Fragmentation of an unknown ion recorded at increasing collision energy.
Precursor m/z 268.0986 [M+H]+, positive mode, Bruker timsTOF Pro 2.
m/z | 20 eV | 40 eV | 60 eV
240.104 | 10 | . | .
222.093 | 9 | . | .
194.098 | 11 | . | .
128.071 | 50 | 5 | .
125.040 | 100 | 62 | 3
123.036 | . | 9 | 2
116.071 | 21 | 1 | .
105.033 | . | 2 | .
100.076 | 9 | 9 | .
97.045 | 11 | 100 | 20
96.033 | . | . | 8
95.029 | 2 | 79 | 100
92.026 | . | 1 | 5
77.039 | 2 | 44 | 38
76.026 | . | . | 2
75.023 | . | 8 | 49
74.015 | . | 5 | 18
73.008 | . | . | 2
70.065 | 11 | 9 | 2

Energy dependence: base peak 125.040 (C7H6FO+) at low CE -> 95.029 (C6H4F+) at high CE.
Which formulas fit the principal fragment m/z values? 240.104 C12H15FNO3+, 194.098 C11H13FNO+, 128.071 C6H10NO2+, 125.040 C7H6FO+, 116.071 C5H10NO2+, 97.045 C6H6F+, 95.029 C6H4F+, 77.039 C6H5+
Composition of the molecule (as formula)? C13H14FNO4
Compound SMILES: O=C(O)CN(C(=O)COc1ccccc1F)C1CC1
